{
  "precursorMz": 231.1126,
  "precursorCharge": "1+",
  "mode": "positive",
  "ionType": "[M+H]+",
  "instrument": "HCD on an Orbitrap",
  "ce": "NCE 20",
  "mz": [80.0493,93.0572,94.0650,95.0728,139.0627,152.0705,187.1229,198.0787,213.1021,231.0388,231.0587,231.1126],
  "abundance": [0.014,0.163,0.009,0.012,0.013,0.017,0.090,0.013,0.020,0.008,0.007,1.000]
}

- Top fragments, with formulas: 187.1229 C12H15N2+; 93.0572 C6H7N+
- What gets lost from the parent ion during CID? CO2 (carbon dioxide) to 187.1229
- Molecular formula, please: C13H14N2O2
- Equivalents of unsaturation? 8
- What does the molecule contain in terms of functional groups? carboxylic acid, pyridine
- Can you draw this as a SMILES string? Cc1cc(C(=O)O)c(C)n1Cc1ccncc1
